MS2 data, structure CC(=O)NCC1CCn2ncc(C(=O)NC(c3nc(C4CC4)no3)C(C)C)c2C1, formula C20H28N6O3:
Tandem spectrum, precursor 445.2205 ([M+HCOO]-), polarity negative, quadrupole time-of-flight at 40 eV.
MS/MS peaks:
s [over 30%]: [176.083 235.120 243.125 289.166 314.163]
m [5 to 30%]: [133.077 192.114 227.095 230.129 255.125 287.152 332.171]
Ion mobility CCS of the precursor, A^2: 219.1
